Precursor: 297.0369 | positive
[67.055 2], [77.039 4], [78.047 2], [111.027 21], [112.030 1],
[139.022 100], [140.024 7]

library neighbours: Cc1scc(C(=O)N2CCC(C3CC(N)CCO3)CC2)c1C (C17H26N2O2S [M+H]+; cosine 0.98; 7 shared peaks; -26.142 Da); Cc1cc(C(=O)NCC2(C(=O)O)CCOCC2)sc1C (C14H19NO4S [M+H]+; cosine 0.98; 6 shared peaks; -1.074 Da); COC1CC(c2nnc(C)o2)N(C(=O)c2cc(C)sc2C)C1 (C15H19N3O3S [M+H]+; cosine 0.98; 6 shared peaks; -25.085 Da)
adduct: [M+H]+
formula: C12H12N2O3S2
smiles: Cc1cc(C(=O)NCc2nc(C(=O)O)cs2)c(C)s1
name: 2-{[(2,5-dimethylthiophen-3-yl)formamido]methyl}-1,3-thiazole-4-carboxylic acid
instrument: Bruker timsTOF Pro 2
collision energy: 40 eV
ccs: 166.8
